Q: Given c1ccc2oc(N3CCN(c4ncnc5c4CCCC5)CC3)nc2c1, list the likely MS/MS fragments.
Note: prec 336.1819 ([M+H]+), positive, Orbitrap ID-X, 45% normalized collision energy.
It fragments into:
Intense (>30%): 176.1183 [C10H14N3+]. Moderate (5-30%): 336.1825 [C19H22N5O+]; 227.1295; 202.1337 [C12H16N3+]; 161.0708 [C9H9N2O+]; 187.0864 [C11H11N2O+]; 159.0661 [C8H7N4+]; 148.0867 [C8H10N3+].
